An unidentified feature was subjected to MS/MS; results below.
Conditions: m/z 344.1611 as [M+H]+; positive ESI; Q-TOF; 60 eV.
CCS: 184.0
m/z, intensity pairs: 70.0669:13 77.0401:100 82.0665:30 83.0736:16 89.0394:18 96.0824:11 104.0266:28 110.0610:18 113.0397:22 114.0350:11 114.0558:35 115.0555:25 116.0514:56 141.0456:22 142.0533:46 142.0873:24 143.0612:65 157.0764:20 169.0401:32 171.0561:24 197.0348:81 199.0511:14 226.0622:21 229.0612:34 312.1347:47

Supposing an [M+H]+ ion, M works out to 344.1611 - 1.0073 = 343.1538 Da.
50 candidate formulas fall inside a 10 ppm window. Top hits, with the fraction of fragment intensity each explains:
C11H21N9O2S -0.2 ppm, 75%
C18H21N3O4 +1.8 ppm, 100%
C12H22N7O3P +4.8 ppm, 94%
C16H18FN7O -5.4 ppm, 86%
C11H18FN9O3 +6.3 ppm, 89%
Given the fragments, C18H21N3O4 is the most plausible formula (+1.8 ppm; RDBE 10).
Fragment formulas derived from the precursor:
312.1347 C17H18N3O3+, loss of methanol (CH4O)
229.0612 C12H9N2O3+, loss of C6H13NO
197.0348 C11H5N2O2+, loss of C7H17NO2
143.0612 C9H7N2+, loss of C9H15NO4
142.0533 C9H6N2+, loss of C9H16NO4
114.0558 C5H8NO2+, loss of C13H14N2O2
77.0401 C6H5+, loss of C12H17N3O4; phenyl
Likely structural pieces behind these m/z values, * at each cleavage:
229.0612 *C(=O)c1cc(C(=O)OC)nn1-c1ccccc1
197.0348 *C(=O)c1cc(C(*)=O)n(-c2ccccc2)n1
143.0612 *c1cc(*)n(-c2ccccc2)n1
142.0533 *c1cc(*)n(-c2ccccc2)n1
ID: COC(=O)c1cc(C(=O)N2CCC(OC)CC2)n(-c2ccccc2)n1  FORMULA: C18H21N3O4
